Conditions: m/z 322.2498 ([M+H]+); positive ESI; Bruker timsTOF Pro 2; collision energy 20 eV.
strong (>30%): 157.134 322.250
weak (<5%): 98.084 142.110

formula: C18H31N3O2
precursor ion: C18H32N3O2+
smiles: COCCN1CCN(CC(=O)N(C2=CCCCC2)C2CC2)CC1
name: N-(cyclohex-1-en-1-yl)-N-cyclopropyl-2-[4-(2-methoxyethyl)piperazin-1-yl]acetamide
